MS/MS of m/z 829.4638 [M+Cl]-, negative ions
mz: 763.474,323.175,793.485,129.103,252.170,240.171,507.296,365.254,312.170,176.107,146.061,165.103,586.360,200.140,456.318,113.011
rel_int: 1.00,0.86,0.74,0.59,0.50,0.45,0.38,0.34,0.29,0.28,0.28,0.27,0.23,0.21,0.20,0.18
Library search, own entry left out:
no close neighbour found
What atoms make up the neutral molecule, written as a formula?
C43H66N6O8
Elemental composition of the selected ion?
C43H66ClN6O8-
Fragmentation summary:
793.485 C43H65N6O8-, 763.474 C42H63N6O7-, 240.171 C12H22N3O2-, 200.140 C9H18N3O2-, 176.107 C11H14NO-, 165.103 C9H13N2O-, 146.061 C9H8NO-, 129.103 C6H13N2O-
Suggested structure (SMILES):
CCN(CC)CCCCC(NC(=O)C(CC(C)C)NC(=O)C(C)NC(=O)C(Cc1ccccc1)NC(=O)c1ccc(C(C)(C)C)cc1)C(=O)NC(CO)C(=O)OC
Instrument:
Orbitrap ID-X
Collision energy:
NCE 20/30/60 merged
